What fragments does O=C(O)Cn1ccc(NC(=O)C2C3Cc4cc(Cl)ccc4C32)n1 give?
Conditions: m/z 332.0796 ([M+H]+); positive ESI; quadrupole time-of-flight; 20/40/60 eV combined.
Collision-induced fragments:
strong (>30%): 128.063 [C10H8+] 163.032 [C10H8Cl+] 332.080 [C16H15ClN3O3+]
medium (5-30%): 96.057 [C4H6N3+] 122.036 [C5H4N3O+] 127.055 [C10H7+] 142.062 [C5H8N3O2+] 156.057 168.041 [C6H6N3O3+] 191.026 [C11H8ClO+] 286.074 [C15H13ClN3O+] 314.066
weak (<5%): 84.056 [C3H6N3+] 125.016 [C7H6Cl+] 129.072 [C10H9+] 149.016 [C9H6Cl+] 175.031 [C11H8Cl+]
